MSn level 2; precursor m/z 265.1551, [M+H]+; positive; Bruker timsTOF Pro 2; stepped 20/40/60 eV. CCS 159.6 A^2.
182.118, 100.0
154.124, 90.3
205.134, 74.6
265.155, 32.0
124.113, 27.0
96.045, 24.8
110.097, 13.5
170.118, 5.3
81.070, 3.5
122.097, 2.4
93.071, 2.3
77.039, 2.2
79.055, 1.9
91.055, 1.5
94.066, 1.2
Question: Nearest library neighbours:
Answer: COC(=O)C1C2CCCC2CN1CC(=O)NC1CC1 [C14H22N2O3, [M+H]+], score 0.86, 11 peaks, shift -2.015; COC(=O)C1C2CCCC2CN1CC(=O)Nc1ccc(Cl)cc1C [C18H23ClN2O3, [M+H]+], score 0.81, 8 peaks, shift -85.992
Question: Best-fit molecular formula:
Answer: C14H20N2O3
Question: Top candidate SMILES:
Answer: COC(=O)C1C2CCCC2CN1Cc1ncc(C)o1
